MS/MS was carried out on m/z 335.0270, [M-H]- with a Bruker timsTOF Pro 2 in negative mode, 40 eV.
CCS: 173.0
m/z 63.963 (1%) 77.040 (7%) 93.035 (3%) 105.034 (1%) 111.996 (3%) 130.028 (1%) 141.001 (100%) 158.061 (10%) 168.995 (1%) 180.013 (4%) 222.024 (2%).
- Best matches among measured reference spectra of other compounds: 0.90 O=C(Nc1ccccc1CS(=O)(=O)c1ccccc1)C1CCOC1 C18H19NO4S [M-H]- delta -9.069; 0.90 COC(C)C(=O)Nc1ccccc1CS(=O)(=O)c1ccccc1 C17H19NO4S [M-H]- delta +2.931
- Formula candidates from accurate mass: C15H13ClN2O3S (+2.2 ppm), C10H13N2O9P (-4.7 ppm), C13H12F3O5P (-9.4 ppm); 123 CHNOPSFCl formulas within 10 ppm
- Candidate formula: C15H13ClN2O3S
- Identify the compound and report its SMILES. O=C(NC1CCS(=O)(=O)c2ccccc21)c1ccncc1Cl
- Which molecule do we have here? 3-chloro-N-(1,1-dioxo-3,4-dihydro-2H-1lambda6-benzothiopyran-4-yl)pyridine-4-carboxamide
